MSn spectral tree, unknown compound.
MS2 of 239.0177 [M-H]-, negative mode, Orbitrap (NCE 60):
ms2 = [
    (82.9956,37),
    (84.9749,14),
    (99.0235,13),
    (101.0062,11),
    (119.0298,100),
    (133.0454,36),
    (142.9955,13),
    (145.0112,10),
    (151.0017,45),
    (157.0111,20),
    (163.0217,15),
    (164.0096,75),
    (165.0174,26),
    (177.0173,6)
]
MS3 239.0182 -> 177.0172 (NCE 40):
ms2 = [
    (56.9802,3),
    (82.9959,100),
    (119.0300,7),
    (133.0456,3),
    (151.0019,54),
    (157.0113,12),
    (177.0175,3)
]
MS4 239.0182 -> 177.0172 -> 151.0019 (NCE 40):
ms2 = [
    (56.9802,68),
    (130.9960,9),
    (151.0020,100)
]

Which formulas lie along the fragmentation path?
C11H8FO3S- -(CH2O3)-> C10H6FS- -(C2H2)-> C8H4FS-
1. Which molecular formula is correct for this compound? C11H9FO3S
2. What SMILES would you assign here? O=C(O)c1sc2cccc(F)c2c1COC
